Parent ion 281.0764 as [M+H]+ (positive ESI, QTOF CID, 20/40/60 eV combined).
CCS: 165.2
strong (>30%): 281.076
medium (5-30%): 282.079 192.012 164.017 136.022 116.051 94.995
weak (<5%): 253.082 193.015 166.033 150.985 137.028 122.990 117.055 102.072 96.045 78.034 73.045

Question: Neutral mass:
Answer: 280.0682
Question: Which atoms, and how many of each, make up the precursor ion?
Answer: C13H14FN2O2S+
Question: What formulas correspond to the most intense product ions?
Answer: 192.012 C9H6NO2S+; 116.051 C5H7FNO+
Question: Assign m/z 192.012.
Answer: C9H6NO2S+
Question: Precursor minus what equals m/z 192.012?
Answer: C4H8FN
Question: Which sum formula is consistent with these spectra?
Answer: C13H13FN2O2S
Question: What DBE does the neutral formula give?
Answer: 8
Question: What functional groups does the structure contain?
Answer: amide; pyrrolidine; furan; thiazole
Question: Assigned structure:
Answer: Cc1nc(-c2cc(C(=O)N3CCC(F)C3)co2)cs1
Question: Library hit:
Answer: 4-{4-[(3S)-3-fluoropyrrolidine-1-carbonyl]furan-2-yl}-2-methyl-1,3-thiazole
